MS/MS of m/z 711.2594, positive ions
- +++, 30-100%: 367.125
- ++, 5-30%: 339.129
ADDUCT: [2M+Na]+
NEUTRAL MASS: 344.1348
FORMULA: C16H19F3N2O3
INSTRUMENT: Bruker timsTOF Pro 2
COLLISION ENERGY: 60 eV
CCS: 242.8
